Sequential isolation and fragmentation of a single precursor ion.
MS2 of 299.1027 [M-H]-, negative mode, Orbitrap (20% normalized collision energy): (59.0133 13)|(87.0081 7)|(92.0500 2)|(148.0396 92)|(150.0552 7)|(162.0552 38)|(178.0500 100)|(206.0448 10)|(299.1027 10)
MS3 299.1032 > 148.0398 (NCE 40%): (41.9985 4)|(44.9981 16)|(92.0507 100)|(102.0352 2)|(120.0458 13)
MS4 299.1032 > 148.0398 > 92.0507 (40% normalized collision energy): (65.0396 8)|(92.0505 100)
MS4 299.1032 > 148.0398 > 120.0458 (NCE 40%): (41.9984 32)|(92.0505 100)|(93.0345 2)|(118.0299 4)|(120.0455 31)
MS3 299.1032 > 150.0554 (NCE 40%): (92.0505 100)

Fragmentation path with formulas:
C16H15N2O4- -(C8H9NO2)-> C8H6NO2- -(C2O2)-> C6H6N-
C16H15N2O4- -(C8H9NO2)-> C8H6NO2- -(CO)-> C7H6NO-
C16H15N2O4- -(C8H7NO2)-> C8H8NO2-
Q: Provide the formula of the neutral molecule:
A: C16H16N2O4
Q: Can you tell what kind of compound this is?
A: Benzenoids / Benzene and substituted derivatives
Q: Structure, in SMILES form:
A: N(C(=O)C(O)C(O)C(=O)Nc1ccccc1)c1ccccc1
